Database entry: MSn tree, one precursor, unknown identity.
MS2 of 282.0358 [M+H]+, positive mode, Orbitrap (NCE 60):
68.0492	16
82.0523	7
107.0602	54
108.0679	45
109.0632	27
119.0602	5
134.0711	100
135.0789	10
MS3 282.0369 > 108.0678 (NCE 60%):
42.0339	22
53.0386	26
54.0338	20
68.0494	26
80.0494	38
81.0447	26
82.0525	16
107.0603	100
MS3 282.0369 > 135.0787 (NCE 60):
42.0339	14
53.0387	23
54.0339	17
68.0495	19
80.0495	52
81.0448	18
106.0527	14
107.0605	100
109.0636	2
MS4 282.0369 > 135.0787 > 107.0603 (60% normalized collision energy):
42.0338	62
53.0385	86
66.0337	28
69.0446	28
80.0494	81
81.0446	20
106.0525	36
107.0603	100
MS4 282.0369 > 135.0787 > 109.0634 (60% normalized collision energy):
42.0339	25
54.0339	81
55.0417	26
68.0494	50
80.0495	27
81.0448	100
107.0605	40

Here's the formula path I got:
C11H12N3O2S2+ -(C5H4NO2S2)-> C6H8N2+
C11H12N3O2S2+ -(C4H3O2S2)-> C7H9N3+ -(CH2N)-> C6H7N2+
C11H12N3O2S2+ -(C4H3O2S2)-> C7H9N3+ -(C2H2)-> C5H7N3+
{"formula": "C11H11N3O2S2", "smiles": "O=S(=O)(Nc1cnc(C2CC2)nc1)c1ccsc1"}
